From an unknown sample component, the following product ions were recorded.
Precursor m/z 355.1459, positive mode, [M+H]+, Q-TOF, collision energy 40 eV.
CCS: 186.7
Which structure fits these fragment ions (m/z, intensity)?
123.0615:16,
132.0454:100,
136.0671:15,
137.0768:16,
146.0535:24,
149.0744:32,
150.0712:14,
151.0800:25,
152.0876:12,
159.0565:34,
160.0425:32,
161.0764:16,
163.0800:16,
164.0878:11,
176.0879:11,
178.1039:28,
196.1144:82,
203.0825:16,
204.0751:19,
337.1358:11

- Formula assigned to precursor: C20H20FN2O3+
- Fragmentation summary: 196.1144 C11H15FNO+, 178.1039 C11H13FN+, 163.0800 C10H10FN+, 161.0764 C11H10F+, 151.0800 C9H10FN+, 146.0535 C10H7F+, 137.0768 C9H10F+, 123.0615 C8H8F+
- Which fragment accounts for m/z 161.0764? C11H10F+
- Predicted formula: C20H19FN2O3
- Enter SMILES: Cc1cc(C2CN(C(=O)Cc3noc4ccccc34)CCO2)ccc1F
